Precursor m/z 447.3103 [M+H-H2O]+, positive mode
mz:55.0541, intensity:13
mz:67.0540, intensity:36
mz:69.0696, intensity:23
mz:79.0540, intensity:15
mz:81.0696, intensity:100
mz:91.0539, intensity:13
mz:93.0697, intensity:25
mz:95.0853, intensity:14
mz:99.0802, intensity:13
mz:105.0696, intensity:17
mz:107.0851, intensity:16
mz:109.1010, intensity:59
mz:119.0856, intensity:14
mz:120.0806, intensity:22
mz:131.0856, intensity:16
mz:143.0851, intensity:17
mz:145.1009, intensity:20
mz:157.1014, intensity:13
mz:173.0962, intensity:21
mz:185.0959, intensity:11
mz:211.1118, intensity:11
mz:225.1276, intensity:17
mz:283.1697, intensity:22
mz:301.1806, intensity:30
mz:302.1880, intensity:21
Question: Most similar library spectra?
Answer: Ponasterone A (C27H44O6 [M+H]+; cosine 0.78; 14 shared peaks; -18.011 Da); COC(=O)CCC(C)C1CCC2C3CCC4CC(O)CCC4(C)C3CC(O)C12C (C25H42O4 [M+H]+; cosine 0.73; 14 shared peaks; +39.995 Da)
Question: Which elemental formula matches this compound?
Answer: C27H44O6
Question: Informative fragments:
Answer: 69.0696 = prenyl cation
Question: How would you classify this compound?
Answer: Steroids and steroid derivatives / Bile acids, alcohols and derivatives
Question: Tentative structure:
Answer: CC(C(O)CCC(C)(C)O)C1CCC2(O)C3=CC(=O)C4CC(O)C(O)CC4(C)C3CCC12C
Question: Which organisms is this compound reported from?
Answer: Polypodium vulgare, Polypodium virginianum, Rhaponticum carthamoides, Spinacia oleracea, among others
Question: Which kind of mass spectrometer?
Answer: Orbitrap ID-X
Question: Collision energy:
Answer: NCE 60
